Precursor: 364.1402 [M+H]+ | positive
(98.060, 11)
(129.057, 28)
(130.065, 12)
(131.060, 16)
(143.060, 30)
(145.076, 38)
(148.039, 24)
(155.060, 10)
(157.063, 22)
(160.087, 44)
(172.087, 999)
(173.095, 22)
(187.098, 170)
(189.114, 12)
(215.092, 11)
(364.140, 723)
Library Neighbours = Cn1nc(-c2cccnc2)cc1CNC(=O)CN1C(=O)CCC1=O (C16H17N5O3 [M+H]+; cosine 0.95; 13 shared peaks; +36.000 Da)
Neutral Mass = 363.1331
Candidate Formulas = C10H27FN5O2PS2 (+0.4 ppm), C19H17N5O3 (-0.6 ppm), C18H25Cl2F2N (-0.8 ppm), C12H22F4N3O3P (-1.6 ppm); 41 CHNOPSFCl formulas within 5 ppm
Formula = C19H17N5O3
Fragments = 187.098 C10H11N4+, 172.087 C10H10N3+, 160.087 C9H10N3+, 143.060 C9H7N2+
Rdbe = 14
Smiles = Cn1nc(-c2cccnc2)cc1CNC(=O)Cn1c(=O)oc2ccccc21
Instrument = Orbitrap ID-X
Collision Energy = stepped or merged NCE 20/45/60
